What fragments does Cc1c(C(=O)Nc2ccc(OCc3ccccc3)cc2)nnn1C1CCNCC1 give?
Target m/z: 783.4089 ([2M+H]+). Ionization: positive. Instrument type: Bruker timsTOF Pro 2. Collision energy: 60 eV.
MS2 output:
82.066	373	C5H8N+
84.080	890	C5H10N+
190.075	999
191.084	267
256.119	648	C13H14N5O+
281.129	512
CCS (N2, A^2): 290.1
